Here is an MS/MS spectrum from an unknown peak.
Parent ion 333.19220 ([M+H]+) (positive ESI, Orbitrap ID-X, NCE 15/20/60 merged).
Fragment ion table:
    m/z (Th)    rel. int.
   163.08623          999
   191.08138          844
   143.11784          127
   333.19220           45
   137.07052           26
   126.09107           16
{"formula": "C17H24N4O3", "smiles": "CC(C(=O)NCCCN1CCCC1=O)n1nc2c(cc1=O)CCC2"}
